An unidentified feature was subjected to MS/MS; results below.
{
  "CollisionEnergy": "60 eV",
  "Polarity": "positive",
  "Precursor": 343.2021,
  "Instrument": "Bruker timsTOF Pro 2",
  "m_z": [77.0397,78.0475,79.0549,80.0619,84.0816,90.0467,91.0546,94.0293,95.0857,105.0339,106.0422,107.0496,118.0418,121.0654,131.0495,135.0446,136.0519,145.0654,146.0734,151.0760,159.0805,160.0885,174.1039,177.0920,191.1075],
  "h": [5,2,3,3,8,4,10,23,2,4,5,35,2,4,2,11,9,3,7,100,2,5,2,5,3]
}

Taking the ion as [M+H]+, the neutral mass is 343.2021 - 1.0073 = 342.1948 Da.
39 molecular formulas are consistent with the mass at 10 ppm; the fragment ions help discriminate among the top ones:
C20H26N2O3 +1.4 ppm, 97%
C17H27FN2O4 -1.9 ppm, 97%
C15H27ClN6O +3.9 ppm, 94%
C14H27N6O2P +4.4 ppm, 100%
C13H23FN8O2 +5.9 ppm, 100%
Candidate C20H26N2O3 preferred (+1.4 ppm, RDBE 9); candidates such as C14H27N6O2P achieve the same coverage only with more heteroatom kinds.
Here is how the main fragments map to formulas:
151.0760 C9H11O2+, loss of C11H16N2O
146.0734 C10H10O+, loss of C10H17N2O2
136.0519 C8H8O2+, loss of C12H19N2O
135.0446 C8H7O2+, loss of C12H20N2O
107.0496 C7H7O+, loss of C13H20N2O2; hydroxybenzyl
106.0422 C7H6O+, loss of C13H21N2O2
94.0293 C5H4NO+, loss of C15H23NO2
91.0546 C7H7+, loss of C13H20N2O3; benzyl/tropylium
84.0816 C5H10N+, loss of C15H17NO3; tetrahydropyridinium (piperidine type)
The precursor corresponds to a C20H26N2O3 species with structure COc1ccc(CCC2CCCCN2C(=O)c2ccc[nH]2)cc1OC.
